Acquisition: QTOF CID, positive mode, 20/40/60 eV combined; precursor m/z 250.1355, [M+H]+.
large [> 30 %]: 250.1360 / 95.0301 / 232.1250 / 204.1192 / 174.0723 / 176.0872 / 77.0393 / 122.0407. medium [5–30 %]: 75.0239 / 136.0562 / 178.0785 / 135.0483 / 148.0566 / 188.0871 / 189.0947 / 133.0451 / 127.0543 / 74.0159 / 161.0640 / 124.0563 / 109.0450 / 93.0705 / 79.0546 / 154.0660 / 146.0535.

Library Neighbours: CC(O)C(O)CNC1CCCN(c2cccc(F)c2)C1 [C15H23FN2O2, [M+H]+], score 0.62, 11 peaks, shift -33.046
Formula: C13H16FN3O
Fragments: 232.1250 C13H15FN3+, 178.0785 C9H9FN3+, 109.0450 C7H6F+, 95.0301 C6H4F+, 79.0546 C6H7+
Neutral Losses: H2O (water) to 232.1250
Diagnostic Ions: 109.0450 = fluorobenzyl
Smiles: CCC(C)(O)Cc1cn(-c2ccccc2F)nn1
